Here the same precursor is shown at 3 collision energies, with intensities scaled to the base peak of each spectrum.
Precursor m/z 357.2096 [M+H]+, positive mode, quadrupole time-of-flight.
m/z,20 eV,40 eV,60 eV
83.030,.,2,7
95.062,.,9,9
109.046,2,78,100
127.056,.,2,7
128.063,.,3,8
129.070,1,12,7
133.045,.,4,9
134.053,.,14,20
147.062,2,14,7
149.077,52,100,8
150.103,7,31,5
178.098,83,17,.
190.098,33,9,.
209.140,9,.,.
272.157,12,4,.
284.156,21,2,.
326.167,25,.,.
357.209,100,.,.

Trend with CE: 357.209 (C20H26FN4O+) dominant early, 109.046 (C7H6F+) dominant late.
Note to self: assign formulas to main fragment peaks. 326.167 C19H21FN3O+, 284.156 C17H19FN3+, 272.157 C16H19FN3+, 190.098 C10H12N3O+, 178.098 C9H12N3O+, 149.077 C10H10F+, 147.062 C10H8F+, 134.053 C9H7F+
State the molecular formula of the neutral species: C20H25FN4O
Can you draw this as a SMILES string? CN1C(=O)CCC(NC2CC(c3cccc(F)c3)C2)C1c1ccnn1C
